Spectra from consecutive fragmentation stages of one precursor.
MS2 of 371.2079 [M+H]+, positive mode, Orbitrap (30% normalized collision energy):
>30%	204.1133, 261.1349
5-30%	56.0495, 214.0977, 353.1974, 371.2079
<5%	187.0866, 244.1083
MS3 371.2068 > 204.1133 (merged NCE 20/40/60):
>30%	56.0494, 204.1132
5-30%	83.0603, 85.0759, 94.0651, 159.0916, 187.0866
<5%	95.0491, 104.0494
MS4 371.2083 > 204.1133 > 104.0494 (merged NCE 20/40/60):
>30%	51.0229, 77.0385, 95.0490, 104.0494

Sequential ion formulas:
C20H27N4O3+ -(C9H13NO2)-> C11H14N3O+ -(C4H8N2O)-> C7H6N+
Formula: C20H26N4O3
Smiles: Cc1c(NC(=O)CNC(=O)C2CCCCC2)c(=O)n(-c2ccccc2)n1C
